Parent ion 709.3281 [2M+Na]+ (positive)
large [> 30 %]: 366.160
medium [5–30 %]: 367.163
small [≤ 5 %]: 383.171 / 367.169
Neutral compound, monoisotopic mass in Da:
343.1696
Suggest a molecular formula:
C19H22FN3O2
From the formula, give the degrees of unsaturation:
10
MS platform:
Bruker timsTOF Pro 2
Energy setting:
stepped 20/40/60 eV
Collision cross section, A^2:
256.9
